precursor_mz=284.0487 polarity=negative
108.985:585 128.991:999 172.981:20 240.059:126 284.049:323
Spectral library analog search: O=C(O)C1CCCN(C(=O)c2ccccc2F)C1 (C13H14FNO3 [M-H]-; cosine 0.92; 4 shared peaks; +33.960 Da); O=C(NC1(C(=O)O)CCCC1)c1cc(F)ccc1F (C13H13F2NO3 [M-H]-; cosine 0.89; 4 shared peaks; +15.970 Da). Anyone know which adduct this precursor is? [M-H]-. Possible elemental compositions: C7H13F5NO3P (+2.3 ppm), C13H13ClFNO3 (-2.9 ppm), C14H8FN3O3 (+3.5 ppm); 19 CHNOPSFCl formulas within 5 ppm. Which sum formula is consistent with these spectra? C13H13ClFNO3. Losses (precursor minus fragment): CO2 (carbon dioxide) to 240.059. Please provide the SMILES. CC1(C(=O)O)CCN(C(=O)c2ccc(Cl)cc2F)C1. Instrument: Orbitrap ID-X, MSn scans merged into one pseudo-MS2. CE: NCE 20/30/40/60 merged.
